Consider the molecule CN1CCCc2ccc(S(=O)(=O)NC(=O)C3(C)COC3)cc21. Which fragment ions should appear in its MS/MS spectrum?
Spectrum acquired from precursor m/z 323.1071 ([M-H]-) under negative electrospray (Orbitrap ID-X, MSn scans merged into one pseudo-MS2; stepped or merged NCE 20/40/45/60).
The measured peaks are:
  (41.9983, 5) CNO-
  (55.0187, 35) C3H3O-
  (63.9623, 12) O2S-
  (84.0454, 6) C4H6NO-
  (131.0377, 7)
  (132.0455, 4)
  (134.0611, 15)
  (144.0455, 4)
  (146.0612, 16)
  (147.0689, 7)
  (162.0924, 52)
  (194.0280, 2) C9H8NO2S-
  (210.0594, 7) C10H12NO2S-
  (277.0650, 21) C13H13N2O3S-
  (278.0730, 4) C13H14N2O3S-
  (293.0966, 76) C14H17N2O3S-
  (323.1063, 100) C15H19N2O4S-
